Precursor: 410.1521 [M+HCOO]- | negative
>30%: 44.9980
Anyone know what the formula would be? C21H20FN3O2
Structure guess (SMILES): N1(C(=O)Cn2cc(C(N)=O)c3ccccc32)CCCC1c1ccc(F)cc1
Instrument: Orbitrap ID-X
Energy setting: NCE 60%
